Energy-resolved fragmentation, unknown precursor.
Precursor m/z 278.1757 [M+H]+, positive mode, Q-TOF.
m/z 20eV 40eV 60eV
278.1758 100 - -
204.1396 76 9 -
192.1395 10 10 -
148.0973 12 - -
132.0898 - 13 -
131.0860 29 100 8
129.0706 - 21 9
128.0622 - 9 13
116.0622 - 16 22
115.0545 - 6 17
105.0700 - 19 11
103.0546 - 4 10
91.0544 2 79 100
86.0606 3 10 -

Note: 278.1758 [C16H24NO3+] is the top peak at low CE, replaced by 91.0544 [C7H7+] once the energy is high.
Major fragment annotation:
204.1396 C13H18NO+, 148.0973 C6H14NO3+, 131.0860 C10H11+, 129.0706 C10H9+, 128.0622 C10H8+, 116.0622 C9H8+, 115.0545 C9H7+, 105.0700 C8H9+
Which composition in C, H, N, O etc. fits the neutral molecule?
C16H23NO3
Q: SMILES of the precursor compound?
CCOCC(=O)N1CCOC(CCc2ccccc2)C1
